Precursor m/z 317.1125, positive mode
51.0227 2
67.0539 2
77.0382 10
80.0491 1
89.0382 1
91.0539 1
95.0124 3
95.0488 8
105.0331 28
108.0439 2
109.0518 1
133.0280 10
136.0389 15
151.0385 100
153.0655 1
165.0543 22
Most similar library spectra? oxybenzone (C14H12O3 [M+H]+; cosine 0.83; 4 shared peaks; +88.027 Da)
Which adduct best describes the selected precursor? [M+H]+
Which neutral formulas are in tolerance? C16H16N2O5 (-2.2 ppm), C9H13FN8O4 (+2.7 ppm), C7H18F2N8S2 (-3.7 ppm); 27 CHNOPSFCl formulas within 5 ppm
Give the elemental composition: C16H16N2O5
Which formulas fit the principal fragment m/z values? 165.0543 C9H9O3+; 151.0385 C8H7O3+; 136.0389 C7H6NO2+; 133.0280 C8H5O2+; 105.0331 C7H5O+; 95.0488 C6H7O+; 77.0382 C6H5+
Neutral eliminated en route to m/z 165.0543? C7H8N2O2
Which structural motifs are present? carboxylic acid; amide; methoxy; benzene ring; pyridine
Please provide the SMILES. COc1ccc(C(=O)NCc2ccc(OC)c(C(=O)O)c2)cn1
Instrument: Orbitrap ID-X
Energy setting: 60% (normalized)
